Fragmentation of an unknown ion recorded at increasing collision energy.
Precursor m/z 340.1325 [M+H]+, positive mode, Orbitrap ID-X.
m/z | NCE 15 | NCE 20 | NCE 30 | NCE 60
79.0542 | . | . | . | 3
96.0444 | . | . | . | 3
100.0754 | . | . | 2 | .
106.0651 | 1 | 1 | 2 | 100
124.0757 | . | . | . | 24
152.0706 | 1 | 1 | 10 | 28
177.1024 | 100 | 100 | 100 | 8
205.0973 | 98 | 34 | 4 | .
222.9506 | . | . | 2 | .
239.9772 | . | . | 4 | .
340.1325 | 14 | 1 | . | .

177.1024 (C10H13N2O+) rules the low-energy spectrum, and 106.0651 (C7H8N+) rules the high-energy one.
Which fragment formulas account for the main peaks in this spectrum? 205.0973 C11H13N2O2+, 177.1024 C10H13N2O+, 152.0706 C8H10NO2+, 124.0757 C7H10NO+, 106.0651 C7H8N+. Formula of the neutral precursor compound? C15H21N3O4S. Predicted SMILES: CCc1cccnc1C(=O)NC(C)C(=O)N1CCS(=O)(=O)CC1.
